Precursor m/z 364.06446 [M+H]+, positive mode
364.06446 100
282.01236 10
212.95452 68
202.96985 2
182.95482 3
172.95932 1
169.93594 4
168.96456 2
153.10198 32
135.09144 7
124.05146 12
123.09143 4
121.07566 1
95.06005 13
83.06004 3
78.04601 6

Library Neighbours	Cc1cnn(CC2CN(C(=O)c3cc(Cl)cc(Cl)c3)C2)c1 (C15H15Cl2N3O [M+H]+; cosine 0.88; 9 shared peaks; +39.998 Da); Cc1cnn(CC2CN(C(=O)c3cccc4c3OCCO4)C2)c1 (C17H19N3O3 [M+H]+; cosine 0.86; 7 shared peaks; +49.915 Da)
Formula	C16H18BrN3O2
Groups	amide, methoxy, benzene ring, pyrazole, aryl bromide
Smiles	c1cc(Br)c(C(=O)N2CC(Cn3cc(C)cn3)C2)cc1OC
Instrument	Orbitrap ID-X
Collision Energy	merged NCE 20/45/60
